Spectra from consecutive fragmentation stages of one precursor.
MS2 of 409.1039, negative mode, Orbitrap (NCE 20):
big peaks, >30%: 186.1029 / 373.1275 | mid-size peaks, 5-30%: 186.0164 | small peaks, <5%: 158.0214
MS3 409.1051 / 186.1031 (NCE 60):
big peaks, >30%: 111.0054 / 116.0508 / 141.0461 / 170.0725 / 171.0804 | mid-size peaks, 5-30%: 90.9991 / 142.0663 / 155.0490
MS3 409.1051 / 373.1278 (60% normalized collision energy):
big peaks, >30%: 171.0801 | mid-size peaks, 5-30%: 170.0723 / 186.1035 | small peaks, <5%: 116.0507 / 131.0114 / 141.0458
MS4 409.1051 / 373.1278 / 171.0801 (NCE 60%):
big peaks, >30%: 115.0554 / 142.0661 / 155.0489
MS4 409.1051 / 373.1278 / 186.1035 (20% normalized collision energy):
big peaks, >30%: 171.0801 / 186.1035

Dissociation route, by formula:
C19H17ClF3N4O-, minus C8H5ClF3NO gives C11H12N3-
C19H17ClF3N4O-, minus ClH gives C19H16F3N4O-, minus C9H7F3NO gives C10H9N3-
C19H17ClF3N4O-, minus ClH gives C19H16F3N4O-, minus C8H4F3NO gives C11H12N3-
{"adduct": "[M+Cl]-", "formula": "C19H17F3N4O", "smiles": "Cc1nn(C)c(NC(=O)NCc2cc(F)c(F)c(F)c2)c1-c1ccccc1"}
